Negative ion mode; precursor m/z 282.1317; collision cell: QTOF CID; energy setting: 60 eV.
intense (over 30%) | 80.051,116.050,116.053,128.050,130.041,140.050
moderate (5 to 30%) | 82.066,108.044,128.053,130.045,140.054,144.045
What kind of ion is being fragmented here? [M-H]-. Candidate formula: C15H19F2NO2. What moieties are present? amide; alcohol; benzene ring. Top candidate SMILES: CC(C)(CC(F)F)C(=O)NC1c2ccccc2CC1O.
